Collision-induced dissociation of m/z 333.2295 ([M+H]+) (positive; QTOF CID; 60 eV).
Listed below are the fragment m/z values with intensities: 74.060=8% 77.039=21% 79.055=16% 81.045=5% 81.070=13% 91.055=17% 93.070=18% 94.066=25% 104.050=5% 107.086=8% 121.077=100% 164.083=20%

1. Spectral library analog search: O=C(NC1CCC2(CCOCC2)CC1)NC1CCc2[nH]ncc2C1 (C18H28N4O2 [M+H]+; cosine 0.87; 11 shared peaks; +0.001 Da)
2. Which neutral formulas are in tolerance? C15H29FN4O3 (-0.4 ppm), C16H33N2O3P (-2.0 ppm), C18H28N4O2 (+3.0 ppm), C17H32O6 (+7.0 ppm), C13H26F2N8 (-7.9 ppm); 14 CHNOPSFCl formulas within 10 ppm
3. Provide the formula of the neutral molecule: C18H28N4O2
4. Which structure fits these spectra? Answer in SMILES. C1CCCCC12CC(NC(=O)NC1CCc3[nH]ncc3C1)CCO2
